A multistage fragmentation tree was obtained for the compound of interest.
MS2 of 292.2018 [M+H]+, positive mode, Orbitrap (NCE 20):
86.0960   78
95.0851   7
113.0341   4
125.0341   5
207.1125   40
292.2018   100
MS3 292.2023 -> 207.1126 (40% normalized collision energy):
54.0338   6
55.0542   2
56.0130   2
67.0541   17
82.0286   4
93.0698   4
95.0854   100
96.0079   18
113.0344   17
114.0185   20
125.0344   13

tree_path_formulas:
C16H26N3O2+ -(C5H11N)-> C11H15N2O2+
1. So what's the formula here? C16H25N3O2
2. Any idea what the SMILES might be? O=C(NCC1(N2CCCCC2)CCCCC1)c1ccon1
